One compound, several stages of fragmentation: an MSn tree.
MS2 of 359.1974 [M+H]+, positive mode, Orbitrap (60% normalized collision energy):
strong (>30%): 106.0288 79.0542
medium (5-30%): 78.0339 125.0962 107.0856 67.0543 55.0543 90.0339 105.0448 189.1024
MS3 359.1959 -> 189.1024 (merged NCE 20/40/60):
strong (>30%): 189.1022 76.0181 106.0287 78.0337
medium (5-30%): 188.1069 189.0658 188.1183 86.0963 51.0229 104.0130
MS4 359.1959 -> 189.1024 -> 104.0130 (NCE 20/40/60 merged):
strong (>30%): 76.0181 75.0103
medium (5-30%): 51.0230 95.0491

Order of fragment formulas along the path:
C20H27N2O4+ -(C9H14O3)-> C11H13N2O+ -(C5H11N)-> C6H2NO+
FORMULA	C20H26N2O4
SMILES	COC(=O)c1ccnc(C(=O)N2CC(C)(C)OC3(CC4CCC3C4)C2)c1
